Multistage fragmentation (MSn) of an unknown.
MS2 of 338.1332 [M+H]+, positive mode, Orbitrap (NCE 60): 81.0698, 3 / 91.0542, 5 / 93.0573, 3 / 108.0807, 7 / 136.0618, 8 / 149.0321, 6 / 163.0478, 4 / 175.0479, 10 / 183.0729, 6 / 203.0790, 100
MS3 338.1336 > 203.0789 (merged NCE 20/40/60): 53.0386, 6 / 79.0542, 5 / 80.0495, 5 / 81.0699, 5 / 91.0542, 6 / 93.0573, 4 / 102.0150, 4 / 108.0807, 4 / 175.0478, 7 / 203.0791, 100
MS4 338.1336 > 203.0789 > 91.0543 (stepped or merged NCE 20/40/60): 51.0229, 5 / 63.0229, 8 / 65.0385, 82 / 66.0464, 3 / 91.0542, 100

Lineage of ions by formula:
C14H15F3N7+ -(C5H5N5)-> C9H10F3N2+
Formula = C14H14F3N7
Name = N-{[3-(trifluoromethyl)-5H,6H,7H,8H-imidazo[1,5-a]pyridin-1-yl]methyl}-7H-purin-6-amine
Smiles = FC(F)(F)c1nc(CNc2ncnc3nc[nH]c23)c2n1CCCC2
